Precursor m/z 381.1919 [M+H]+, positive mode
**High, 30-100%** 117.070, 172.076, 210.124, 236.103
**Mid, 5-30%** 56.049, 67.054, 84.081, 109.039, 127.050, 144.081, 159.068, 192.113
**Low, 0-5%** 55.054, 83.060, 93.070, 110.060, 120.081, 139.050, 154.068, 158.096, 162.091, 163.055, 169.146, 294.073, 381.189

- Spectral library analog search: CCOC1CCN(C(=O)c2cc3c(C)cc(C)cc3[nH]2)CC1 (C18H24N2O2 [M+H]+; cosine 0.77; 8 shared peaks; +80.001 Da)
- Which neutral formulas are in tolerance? C21H24N4O3 (-0.6 ppm), C20H32Cl2F2 (-0.8 ppm), C14H24N10OS (-2.4 ppm), C14H30ClN6O2P (-2.7 ppm), C18H25FN4O4 (-3.6 ppm); 34 CHNOPSFCl formulas within 5 ppm
- Formula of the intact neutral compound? C21H24N4O3
- Proposed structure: Cc1cc(C)c2cc(C(=O)N3CCC(n4ncc(C(=O)O)c4C)CC3)[nH]c2c1
- MS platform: Orbitrap ID-X
- Which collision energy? merged NCE 20/30/60
